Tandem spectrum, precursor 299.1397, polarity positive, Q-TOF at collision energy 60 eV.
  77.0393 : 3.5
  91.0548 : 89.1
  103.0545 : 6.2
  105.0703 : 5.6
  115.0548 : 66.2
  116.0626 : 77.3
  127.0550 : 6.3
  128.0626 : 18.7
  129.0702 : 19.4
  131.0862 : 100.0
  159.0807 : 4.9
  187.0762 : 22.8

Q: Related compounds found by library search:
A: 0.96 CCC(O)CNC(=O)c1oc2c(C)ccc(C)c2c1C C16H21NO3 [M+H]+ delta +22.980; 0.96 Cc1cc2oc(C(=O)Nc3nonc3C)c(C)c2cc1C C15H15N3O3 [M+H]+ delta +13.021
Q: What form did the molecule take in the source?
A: [M+H]+
Q: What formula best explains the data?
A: C17H18N2O3
Q: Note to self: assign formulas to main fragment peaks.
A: 187.0762 C12H11O2+, 159.0807 C11H11O+, 131.0862 C10H11+, 129.0702 C10H9+, 128.0626 C10H8+, 127.0550 C10H7+, 116.0626 C9H8+, 115.0548 C9H7+
Q: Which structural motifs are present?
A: amide; benzene ring; furan
Q: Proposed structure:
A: Cc1ccc(C)c2c(C)c(C(=O)NCCc3ccon3)oc12
